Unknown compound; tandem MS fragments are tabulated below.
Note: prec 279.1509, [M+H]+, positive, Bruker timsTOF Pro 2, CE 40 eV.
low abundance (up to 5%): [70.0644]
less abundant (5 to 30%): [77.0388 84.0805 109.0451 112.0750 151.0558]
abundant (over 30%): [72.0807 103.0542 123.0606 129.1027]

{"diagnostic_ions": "109.0451 = fluorobenzyl; 77.0388 = phenyl", "formula": "C15H19FN2O2", "rdbe": "7", "smiles": "O=C(CCc1cccc(F)c1)NCC(=O)N1CCCC1"}
